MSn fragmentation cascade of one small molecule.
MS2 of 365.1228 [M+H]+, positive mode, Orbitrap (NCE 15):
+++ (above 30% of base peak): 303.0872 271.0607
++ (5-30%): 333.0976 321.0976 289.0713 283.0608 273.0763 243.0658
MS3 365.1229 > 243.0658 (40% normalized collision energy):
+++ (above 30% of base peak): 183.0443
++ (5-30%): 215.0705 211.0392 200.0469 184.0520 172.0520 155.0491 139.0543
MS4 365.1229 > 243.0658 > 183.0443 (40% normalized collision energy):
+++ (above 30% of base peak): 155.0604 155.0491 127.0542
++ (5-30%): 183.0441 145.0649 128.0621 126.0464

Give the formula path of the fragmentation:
C18H21O8+ -(C4H10O4)-> C14H11O4+ -(C2H4O2)-> C12H7O2+
What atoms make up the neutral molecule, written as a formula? C18H20O8. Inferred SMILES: COC(=O)CC1CC2(C(=O)c3c(O)cccc3C2(O)C(=O)OC)C(C)O1.
